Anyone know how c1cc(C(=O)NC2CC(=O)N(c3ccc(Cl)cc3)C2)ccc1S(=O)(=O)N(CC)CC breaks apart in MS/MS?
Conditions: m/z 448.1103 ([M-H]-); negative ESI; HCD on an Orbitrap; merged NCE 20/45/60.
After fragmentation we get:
Major [above 30% of base peak]: 41.9981 [CNO-],192.0217,255.0800,448.1095 [C21H23ClN3O4S-]
Moderate [5-30%]: 184.0435 [C8H10NO2S-]
